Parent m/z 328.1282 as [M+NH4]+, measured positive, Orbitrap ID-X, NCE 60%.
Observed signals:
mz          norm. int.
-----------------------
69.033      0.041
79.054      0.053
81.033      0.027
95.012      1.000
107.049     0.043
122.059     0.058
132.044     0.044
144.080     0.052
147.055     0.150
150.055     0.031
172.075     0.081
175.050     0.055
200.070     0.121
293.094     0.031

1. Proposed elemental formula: C17H14N2O4
2. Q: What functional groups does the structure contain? amide; benzene ring; furan
3. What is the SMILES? Cc1ccc(NC(=O)c2ccco2)cc1NC(=O)c1ccco1
